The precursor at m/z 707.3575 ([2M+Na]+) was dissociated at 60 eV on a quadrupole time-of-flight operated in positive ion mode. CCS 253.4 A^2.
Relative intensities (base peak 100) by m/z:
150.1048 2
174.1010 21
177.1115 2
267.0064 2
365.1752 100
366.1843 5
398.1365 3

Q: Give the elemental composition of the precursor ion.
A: C38H46F2N8NaO2+
Q: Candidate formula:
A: C19H23FN4O
Q: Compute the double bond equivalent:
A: 10
Q: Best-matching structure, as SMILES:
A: O=C(NCC1(c2cccc(F)c2)CC1)N1CCCCC1c1cc[nH]n1
